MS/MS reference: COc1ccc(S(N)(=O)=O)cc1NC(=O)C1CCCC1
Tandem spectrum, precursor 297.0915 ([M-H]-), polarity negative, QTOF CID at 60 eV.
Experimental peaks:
**30-100%** 133.017,134.025
**5-30%** 77.966 [NO2S-],79.982 [H2NO2S-],106.030,122.024,185.085,212.998 [C7H5N2O4S-]
**0-5%** 78.974 [HNO2S-],132.032,157.053,169.991 [C6H4NO3S-]
CCS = 171.1
